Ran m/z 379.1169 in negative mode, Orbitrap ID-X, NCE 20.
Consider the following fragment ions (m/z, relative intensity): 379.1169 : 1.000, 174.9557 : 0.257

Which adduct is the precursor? [M+Cl]-. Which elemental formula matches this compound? C17H20N4O4. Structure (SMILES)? C(=O)(Nc1ccc2c(c1)OCO2)NC1(c2nc(C)no2)CCCCC1.
